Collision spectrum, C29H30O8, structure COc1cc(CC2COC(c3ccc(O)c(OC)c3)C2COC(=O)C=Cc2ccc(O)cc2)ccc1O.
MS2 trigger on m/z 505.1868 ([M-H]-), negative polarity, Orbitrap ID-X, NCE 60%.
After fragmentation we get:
tall [above 30% of base peak]	117.0345 [C8H5O-], 119.0501 [C8H7O-], 145.0294 [C9H5O2-], 163.0400 [C9H7O3-]
medium [5-30%]	118.0422 [C8H6O-], 211.0246
short [below 5%]	121.0294 [C7H5O2-], 123.0087, 165.0194, 168.0063, 169.0144
